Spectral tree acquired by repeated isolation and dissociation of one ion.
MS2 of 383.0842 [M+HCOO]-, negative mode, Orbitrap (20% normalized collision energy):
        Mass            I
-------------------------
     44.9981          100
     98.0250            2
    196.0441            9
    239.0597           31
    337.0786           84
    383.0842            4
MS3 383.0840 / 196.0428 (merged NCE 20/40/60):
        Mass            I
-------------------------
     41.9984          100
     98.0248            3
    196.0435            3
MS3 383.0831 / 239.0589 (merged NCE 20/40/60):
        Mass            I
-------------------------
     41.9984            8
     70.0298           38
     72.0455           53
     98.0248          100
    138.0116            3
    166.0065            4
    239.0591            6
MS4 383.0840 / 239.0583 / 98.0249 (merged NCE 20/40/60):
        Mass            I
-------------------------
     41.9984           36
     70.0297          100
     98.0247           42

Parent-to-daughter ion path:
C17H20ClN2O4S-, minus C8H10ClNO2 gives C9H10NO2S-
C17H20ClN2O4S-, minus C6H8O2S gives C11H12ClN2O2-, minus C7H8ClN gives C4H4NO2-
{"formula": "C16H19ClN2O2S", "smiles": "CC(O)(CNC(=O)NCc1ccc(Cl)cc1)Cc1ccsc1"}
